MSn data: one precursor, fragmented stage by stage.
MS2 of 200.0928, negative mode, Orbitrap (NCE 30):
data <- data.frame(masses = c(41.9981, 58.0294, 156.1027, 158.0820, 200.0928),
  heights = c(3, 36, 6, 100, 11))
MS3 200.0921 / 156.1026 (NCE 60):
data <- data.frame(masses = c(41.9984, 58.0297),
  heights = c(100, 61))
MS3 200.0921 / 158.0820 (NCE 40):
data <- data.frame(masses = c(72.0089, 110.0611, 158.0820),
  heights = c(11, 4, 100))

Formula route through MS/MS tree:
C9H14NO4-, minus CO2 gives C8H14NO2-
C9H14NO4-, minus C2H2O gives C7H12NO3-
1. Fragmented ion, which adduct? [M-H]-
2. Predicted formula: C9H15NO4
3. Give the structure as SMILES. CC(=O)NC(C(=O)O)C1CCOCC1
